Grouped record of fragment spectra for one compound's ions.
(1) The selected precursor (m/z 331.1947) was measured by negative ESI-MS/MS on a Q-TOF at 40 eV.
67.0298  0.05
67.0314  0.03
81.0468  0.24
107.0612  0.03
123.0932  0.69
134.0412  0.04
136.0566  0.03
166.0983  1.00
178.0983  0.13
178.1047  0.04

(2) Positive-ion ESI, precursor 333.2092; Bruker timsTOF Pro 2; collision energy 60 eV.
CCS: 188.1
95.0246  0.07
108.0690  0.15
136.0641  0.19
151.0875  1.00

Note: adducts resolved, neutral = 332.2020 from 331.1947 as [M-H]-; 332.2019 from 333.2092 as [M+H]+.
Proposed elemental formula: C18H25FN4O
Fragment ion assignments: from the [M+H]+ precursor, 151.0875 C8H11N2O+, 136.0641 C7H8N2O+, 95.0246 C4H3N2O+
Elucidated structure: CC(C)(C)c1cc(C(=O)NCC(c2cccc(F)c2)N(C)C)[nH]n1
